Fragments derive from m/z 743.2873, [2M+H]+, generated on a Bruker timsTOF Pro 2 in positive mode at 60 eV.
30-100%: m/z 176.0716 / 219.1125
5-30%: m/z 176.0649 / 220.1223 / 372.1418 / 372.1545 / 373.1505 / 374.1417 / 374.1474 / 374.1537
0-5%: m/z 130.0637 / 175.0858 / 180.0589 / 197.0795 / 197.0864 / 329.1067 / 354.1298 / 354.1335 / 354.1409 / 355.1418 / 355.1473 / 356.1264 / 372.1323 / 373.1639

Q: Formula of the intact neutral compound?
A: C20H22ClN3O2
Q: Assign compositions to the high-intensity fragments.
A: 219.1125 C12H15N2O2+; 176.0716 C10H10NO2+; 175.0858 C10H11N2O+
Q: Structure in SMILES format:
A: O=C(c1cc2c([nH]c1=O)CCCC2)N1CCNCC1c1cccc(Cl)c1
